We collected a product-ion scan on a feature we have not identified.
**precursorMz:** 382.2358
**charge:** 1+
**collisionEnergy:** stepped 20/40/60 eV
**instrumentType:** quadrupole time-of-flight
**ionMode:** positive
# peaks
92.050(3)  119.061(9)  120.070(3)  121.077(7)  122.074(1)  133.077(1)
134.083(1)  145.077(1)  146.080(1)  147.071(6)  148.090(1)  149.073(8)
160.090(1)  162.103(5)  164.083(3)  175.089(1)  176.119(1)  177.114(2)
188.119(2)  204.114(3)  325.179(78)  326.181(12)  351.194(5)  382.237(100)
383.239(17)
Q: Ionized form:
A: [M+H]+
Q: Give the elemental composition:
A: C20H27N7O
Q: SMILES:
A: n1c(C2CCCN(C(=O)c3ccnc(N4CCN(C)CC4)c3)C2)ccnc1N
Q: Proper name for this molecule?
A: 4-{1-[2-(4-methylpiperazin-1-yl)pyridine-4-carbonyl]piperidin-3-yl}pyrimidin-2-amine
